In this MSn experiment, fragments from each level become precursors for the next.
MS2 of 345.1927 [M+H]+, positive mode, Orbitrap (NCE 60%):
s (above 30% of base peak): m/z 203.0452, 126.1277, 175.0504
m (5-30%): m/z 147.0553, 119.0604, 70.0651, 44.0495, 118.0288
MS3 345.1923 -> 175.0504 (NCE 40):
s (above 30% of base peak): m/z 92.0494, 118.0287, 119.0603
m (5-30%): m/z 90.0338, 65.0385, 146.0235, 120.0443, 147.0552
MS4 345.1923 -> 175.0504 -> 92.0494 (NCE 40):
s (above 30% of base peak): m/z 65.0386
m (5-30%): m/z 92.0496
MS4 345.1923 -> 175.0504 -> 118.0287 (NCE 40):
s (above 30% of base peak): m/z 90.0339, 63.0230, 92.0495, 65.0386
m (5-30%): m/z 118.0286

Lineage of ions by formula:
C18H25N4O3+ -(C9H18N2O)-> C9H7N2O2+ -(C3HNO2)-> C6H6N+
C18H25N4O3+ -(C9H18N2O)-> C9H7N2O2+ -(C2H3NO)-> C7H4NO+
FORMULA: C18H24N4O3
SMILES: CN1CCC(CCNC(=O)c2ccc3c(c2)NC(=O)CNC3=O)CC1
